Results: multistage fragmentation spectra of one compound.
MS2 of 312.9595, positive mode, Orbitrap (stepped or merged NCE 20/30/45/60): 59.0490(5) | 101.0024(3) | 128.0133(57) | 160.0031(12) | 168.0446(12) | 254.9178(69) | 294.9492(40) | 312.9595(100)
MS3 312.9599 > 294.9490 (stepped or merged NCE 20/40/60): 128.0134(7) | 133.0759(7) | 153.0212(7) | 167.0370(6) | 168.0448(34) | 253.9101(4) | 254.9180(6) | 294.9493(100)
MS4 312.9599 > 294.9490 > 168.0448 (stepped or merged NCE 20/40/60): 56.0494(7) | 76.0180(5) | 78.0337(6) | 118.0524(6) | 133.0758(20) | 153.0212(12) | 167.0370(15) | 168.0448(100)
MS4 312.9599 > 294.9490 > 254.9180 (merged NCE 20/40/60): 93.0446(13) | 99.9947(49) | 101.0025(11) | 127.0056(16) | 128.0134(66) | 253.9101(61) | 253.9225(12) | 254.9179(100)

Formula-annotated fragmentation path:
C8H11ClIN2O+ -(H2O)-> C8H9ClIN2+ -(I)-> C8H9ClN2+
C8H11ClIN2O+ -(H2O)-> C8H9ClIN2+ -(C3H4)-> C5H5ClIN2+
Q: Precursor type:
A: [M+H]+
Q: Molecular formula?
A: C8H10ClIN2O
Q: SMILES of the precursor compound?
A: CC(CO)Nc1cc(I)c(Cl)cn1
